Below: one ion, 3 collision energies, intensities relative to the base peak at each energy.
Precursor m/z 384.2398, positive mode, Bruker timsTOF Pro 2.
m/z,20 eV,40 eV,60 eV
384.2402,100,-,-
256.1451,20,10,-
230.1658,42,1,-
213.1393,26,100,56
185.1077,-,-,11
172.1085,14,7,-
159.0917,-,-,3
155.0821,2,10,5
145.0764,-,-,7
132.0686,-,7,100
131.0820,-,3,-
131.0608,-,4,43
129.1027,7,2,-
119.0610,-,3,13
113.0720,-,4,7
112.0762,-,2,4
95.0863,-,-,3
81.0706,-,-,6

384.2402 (C21H30N5O2+) dominates at low energy and 132.0686 (C8H8N2+) at high energy.
Precursor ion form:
[M+H]+
Write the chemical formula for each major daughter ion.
256.1451 C15H18N3O+; 230.1658 C14H20N3+; 213.1393 C14H17N2+; 185.1077 C12H13N2+; 172.1085 C7H14N3O2+; 132.0686 C8H8N2+; 131.0608 C8H7N2+; 119.0610 C7H7N2+
Write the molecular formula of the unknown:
C21H29N5O2
SMILES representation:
CC(=O)N1CC(CNC(=O)NC(c2nc3ccccc3[nH]2)C2CCCCC2)C1
What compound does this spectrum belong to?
3-[(1-acetylazetidin-3-yl)methyl]-1-[(1H-1,3-benzodiazol-2-yl)(cyclohexyl)methyl]urea
